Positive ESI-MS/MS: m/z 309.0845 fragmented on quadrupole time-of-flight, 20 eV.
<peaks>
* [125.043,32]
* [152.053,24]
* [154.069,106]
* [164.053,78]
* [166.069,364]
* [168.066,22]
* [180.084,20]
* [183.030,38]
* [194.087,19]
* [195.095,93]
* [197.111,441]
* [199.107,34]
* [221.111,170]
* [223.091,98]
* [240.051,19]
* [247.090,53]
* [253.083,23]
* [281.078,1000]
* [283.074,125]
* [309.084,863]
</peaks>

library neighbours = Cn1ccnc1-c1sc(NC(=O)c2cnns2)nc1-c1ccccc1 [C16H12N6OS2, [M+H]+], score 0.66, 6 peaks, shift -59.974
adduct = [M+H]+
formula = C13H16N4OS2
precursor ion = C13H17N4OS2+
groups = amide; thiazole
smiles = Cc1nc2c(s1)CCCC2CN(C)C(=O)c1csnn1
